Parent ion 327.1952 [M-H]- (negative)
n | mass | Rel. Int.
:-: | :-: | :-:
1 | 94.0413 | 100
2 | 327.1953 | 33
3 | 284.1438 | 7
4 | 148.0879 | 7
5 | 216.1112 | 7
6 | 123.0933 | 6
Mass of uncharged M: 328.2012. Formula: C17H24N6O. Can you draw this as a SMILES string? n1[nH]c(C(=O)N2CCC(Nc3cccnn3)CC2)cc1CC(C)C. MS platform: Bruker timsTOF Pro 2. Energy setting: 40 eV. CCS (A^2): 198.7.
